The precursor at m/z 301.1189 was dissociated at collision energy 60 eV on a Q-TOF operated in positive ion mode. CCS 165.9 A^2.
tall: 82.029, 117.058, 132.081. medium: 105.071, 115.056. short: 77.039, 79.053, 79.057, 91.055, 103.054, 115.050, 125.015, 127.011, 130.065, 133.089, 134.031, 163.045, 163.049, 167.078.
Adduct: [M+H]+
Formula: C16H16N2O4
Smiles: Cc1noc(C)c1C(=O)N1CCc2ccccc2C1C(=O)O
